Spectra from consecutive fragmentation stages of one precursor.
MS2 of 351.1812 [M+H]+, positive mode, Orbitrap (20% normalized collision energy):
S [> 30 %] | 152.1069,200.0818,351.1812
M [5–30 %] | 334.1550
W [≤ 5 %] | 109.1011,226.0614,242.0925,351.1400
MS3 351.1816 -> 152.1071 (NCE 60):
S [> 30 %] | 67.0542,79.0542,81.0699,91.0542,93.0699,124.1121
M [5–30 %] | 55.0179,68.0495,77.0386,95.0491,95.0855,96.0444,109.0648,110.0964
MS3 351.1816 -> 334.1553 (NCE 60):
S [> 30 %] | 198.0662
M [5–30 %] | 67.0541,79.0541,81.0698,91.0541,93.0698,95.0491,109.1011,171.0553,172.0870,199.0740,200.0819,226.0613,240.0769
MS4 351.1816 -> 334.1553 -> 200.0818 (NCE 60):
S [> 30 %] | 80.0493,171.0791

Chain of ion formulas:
C20H23N4O2+ -(C11H9N3O)-> C9H14NO+
C20H23N4O2+ -(H3N)-> C20H20N3O2+ -(C9H10O)-> C11H10N3O+
{"formula": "C20H22N4O2", "smiles": "O=C(CC1CC2CCC(C1)N2)Nc1ccc2nc(-c3ccco3)[nH]c2c1"}
